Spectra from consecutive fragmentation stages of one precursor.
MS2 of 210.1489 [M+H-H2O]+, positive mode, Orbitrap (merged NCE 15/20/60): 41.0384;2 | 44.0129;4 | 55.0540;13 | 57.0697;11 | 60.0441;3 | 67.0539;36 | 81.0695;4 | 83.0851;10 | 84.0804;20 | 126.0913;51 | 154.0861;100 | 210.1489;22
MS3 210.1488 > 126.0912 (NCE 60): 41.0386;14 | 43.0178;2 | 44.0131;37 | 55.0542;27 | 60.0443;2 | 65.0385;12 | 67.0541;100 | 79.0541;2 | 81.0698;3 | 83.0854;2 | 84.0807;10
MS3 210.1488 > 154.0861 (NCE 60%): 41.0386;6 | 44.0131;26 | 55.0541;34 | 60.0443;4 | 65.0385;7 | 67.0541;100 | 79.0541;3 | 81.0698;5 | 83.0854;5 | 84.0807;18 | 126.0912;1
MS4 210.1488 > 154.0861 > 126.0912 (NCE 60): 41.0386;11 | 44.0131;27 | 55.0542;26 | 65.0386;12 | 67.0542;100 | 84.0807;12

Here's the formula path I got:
C12H20NO2+ -(C5H8O)-> C7H12NO+
C12H20NO2+ -(C4H8)-> C8H12NO2+ -(CO)-> C7H12NO+
Question: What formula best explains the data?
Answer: C12H21NO3
Question: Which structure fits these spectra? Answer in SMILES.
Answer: CC(C)(C)NC(=O)CC1(C(=O)O)CCCC1
Question: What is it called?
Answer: 1-[(tert-butylcarbamoyl)methyl]cyclopentane-1-carboxylic acid
